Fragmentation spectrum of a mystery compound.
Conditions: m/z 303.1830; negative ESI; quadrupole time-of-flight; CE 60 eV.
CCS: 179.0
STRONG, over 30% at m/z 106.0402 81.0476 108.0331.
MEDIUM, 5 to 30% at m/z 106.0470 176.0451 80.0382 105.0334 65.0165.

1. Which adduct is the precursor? [M-H]-
2. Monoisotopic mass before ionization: 304.1899
3. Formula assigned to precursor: C16H23N4O2-
4. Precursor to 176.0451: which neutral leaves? C8H17N
5. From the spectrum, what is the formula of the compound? C16H24N4O2
6. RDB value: 7
7. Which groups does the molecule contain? amide, lactam, piperazine, imidazole
8. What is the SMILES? Cc1nc(C(=O)N2CCNC(=O)C2CC2CCCCC2)c[nH]1
